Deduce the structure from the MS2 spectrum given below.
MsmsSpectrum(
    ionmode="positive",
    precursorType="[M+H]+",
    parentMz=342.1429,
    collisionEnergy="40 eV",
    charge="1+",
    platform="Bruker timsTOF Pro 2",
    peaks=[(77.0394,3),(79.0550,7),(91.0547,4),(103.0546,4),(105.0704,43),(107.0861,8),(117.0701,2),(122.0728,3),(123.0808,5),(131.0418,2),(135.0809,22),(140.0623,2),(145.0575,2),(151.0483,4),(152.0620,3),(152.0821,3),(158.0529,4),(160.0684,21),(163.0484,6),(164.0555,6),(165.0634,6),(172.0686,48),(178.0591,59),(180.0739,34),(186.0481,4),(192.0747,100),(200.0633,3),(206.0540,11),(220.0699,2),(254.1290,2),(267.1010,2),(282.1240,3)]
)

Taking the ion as [M+H]+, the neutral mass is 342.1429 - 1.0073 = 341.1356 Da.
Taking C16H18F3N3O2 from the 57 candidates at 10 ppm (+1.5 ppm error, RDBE 8).
Product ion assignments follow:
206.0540 C7H7F3N3O+, loss of C9H12O
192.0747 C7H9F3N3+, loss of C9H10O2
180.0739 C6H9F3N3+, loss of C10H10O2
178.0591 C6H7F3N3+, loss of C10H12O2
172.0686 C7H8F2N3+, loss of C9H11FO2
160.0684 C6H8F2N3+, loss of C10H11FO2
135.0809 C9H11O+, loss of C7H8F3N3O
107.0861 C8H11+, loss of C8H8F3N3O2
105.0704 C8H9+, loss of C8H10F3N3O2
Substructures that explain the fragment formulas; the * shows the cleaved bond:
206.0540 *C(=O)Nc1c(C(F)(F)F)c(C)nn1C
180.0739 *Nc1c(C(F)(F)F)c(C)nn1C
178.0591 *Nc1c(C(F)(F)F)c(C)nn1C
135.0809 *COc1cc(C)cc(C)c1
We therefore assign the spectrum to Cc1cc(C)cc(OCC(=O)Nc2c(C(F)(F)F)c(C)nn2C)c1, a compound of formula C16H18F3N3O2.
